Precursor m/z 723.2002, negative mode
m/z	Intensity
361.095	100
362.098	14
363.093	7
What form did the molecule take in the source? [2M-H]-. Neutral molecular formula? C18H19ClN2O4. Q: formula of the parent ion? C36H37Cl2N4O8-. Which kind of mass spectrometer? Bruker timsTOF Pro 2. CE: 20 eV. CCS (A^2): 255.1.
